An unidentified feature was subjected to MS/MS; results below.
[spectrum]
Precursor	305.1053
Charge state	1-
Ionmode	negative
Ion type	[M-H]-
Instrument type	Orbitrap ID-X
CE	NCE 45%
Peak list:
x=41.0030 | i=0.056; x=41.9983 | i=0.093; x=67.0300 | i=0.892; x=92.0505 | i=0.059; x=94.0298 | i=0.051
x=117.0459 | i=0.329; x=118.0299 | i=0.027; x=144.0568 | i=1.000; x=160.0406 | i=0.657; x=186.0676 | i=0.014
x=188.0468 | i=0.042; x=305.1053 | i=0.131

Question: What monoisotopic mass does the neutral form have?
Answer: 306.1117
Question: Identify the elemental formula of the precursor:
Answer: C17H13N4O2-
Question: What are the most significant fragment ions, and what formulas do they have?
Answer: 160.0406 C9H6NO2-; 144.0568 C8H6N3-; 67.0300 C3H3N2-
Question: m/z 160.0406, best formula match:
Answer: C9H6NO2-
Question: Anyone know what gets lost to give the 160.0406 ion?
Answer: C8H7N3
Question: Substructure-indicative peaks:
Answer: 41.9983 = cyanate
Question: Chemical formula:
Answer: C17H14N4O2
Question: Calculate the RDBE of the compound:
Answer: 13
Question: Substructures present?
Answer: amide; ketone; benzene ring; pyridine; pyrazole
Question: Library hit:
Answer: N-(3-acetylphenyl)-6-(1H-pyrazol-1-yl)nicotinamide
Question: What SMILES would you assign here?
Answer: CC(=O)c1cccc(NC(=O)c2ccc(-n3cccn3)nc2)c1
